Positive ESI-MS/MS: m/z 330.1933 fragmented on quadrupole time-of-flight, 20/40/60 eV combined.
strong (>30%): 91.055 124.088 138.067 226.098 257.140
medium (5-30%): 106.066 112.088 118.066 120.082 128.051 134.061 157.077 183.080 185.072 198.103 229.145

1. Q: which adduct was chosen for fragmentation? [M+H]+
2. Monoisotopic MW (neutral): 329.1852
3. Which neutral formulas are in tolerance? C17H23N5O2 (+2.6 ppm), C17H31NOS2 (+4.0 ppm), C9H28ClN9S (-5.1 ppm), C14H29F2NO3S (+7.3 ppm); 26 CHNOPSFCl formulas within 10 ppm
4. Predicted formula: C17H23N5O2
5. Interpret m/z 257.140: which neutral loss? C3H7NO
6. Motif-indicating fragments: 91.055 = benzyl/tropylium
7. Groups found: amide, aniline nitrogen, benzene ring, pyrazole
8. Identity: N-{[2-({[(1,3-dimethyl-1H-pyrazol-5-yl)carbamoyl]methyl}amino)phenyl]methyl}-N-methylacetamide
9. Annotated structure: CC(=O)N(C)Cc1ccccc1NCC(=O)Nc1cc(C)nn1C
